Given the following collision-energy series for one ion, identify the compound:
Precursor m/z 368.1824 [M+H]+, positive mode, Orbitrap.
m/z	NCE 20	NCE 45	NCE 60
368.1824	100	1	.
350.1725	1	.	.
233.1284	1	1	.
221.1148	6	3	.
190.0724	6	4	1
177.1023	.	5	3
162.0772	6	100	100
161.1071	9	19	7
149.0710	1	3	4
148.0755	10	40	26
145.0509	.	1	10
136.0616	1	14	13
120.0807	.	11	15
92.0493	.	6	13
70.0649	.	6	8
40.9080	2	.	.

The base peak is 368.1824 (C18H22N7O2+) when the collision energy is low and 162.0772 (C7H8N5+) when it is high.
{"fragments": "162.0772 C7H8N5+, 161.1071 C10H13N2+, 148.0755 C9H10NO+, 145.0509 C7H5N4+, 136.0616 C5H6N5+, 120.0807 C8H10N+, 92.0493 C6H6N+", "formula": "C18H21N7O2", "smiles": "CC(C(=O)N(C)C1CCOC1c1cccnc1)n1cnc2c(N)ncnc21"}
